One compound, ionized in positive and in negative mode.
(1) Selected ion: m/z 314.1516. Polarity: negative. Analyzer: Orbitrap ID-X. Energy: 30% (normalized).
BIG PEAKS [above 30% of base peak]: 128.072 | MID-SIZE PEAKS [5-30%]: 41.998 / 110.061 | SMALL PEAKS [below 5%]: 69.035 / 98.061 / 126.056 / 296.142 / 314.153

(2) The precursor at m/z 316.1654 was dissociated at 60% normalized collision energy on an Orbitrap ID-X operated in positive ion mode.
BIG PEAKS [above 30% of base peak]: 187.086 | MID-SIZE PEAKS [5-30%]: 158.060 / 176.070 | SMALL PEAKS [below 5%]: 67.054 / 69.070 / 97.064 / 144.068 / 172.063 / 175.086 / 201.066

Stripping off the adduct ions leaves 315.1589 from 314.1516 as [M-H]-, 315.1581 from 316.1654 as [M+H]+.
FORMULA: C17H21N3O3
FRAGMENTS: from the [M+H]+ precursor, 187.086 C11H11N2O+; 172.063 C10H8N2O+; 158.060 C10H8NO+
SMILES: COc1ccc2ccc(NCC3(C(N)=O)CCOCC3)nc2c1
